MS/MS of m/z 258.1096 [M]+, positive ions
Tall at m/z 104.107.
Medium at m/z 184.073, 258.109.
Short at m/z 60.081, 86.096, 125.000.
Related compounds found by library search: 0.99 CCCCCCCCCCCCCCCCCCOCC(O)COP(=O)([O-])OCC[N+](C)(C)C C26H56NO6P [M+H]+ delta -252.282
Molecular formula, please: C8H21NO6P+
The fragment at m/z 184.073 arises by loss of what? C3H6O2
Compound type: Lipids and lipid-like molecules > Glycerophospholipids > Glycerophosphocholines
Anyone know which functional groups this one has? alcohol, quaternary ammonium, phosphate
SMILES: C(C[N+](C)(C)C)OP(=O)(O)OCC(O)CO
Give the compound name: Choline Alfoscerate
What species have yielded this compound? Homo sapiens, Caenorhabditis elegans
MS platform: Orbitrap ID-X
CE: NCE 20%
